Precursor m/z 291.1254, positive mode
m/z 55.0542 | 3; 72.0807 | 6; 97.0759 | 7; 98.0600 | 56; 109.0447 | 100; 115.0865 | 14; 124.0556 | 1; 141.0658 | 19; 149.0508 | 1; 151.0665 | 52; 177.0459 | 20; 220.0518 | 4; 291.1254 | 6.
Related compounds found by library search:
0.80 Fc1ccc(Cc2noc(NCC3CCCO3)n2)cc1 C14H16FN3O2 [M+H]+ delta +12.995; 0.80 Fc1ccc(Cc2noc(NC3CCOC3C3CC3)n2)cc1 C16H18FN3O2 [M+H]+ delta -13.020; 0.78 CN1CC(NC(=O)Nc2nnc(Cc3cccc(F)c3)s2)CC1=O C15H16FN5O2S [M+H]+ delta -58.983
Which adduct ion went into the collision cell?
[M+H]+
Which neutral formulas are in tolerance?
C14H15FN4O2 (+0.8 ppm), C9H18F4N4S (-2.4 ppm), C12H20FN2O3P (-4.9 ppm); 14 CHNOPSFCl formulas within 5 ppm
From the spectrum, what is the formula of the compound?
C14H15FN4O2
Peak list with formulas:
177.0459 C9H6FN2O+; 151.0665 C8H8FN2+; 115.0865 C5H11N2O+; 109.0447 C7H6F+; 98.0600 C5H8NO+
Signature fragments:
109.0447 = fluorobenzyl
Predicted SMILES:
O=C(Nc1nc(Cc2ccc(F)cc2)no1)N1CCCC1
Which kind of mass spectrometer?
Orbitrap ID-X
Collision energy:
20% (normalized)
